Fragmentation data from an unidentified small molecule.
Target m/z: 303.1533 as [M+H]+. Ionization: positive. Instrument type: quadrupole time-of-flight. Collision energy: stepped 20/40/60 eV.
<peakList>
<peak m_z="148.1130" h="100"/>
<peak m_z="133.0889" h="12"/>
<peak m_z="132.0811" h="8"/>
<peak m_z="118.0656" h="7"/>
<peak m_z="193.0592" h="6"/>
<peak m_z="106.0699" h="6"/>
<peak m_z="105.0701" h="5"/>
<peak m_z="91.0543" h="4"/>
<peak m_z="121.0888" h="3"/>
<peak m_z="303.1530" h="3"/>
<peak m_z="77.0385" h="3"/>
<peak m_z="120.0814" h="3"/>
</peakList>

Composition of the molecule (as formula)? C17H22N2OS. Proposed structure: Cc1cc(NC(C)C(=O)NCCc2cccs2)ccc1C.
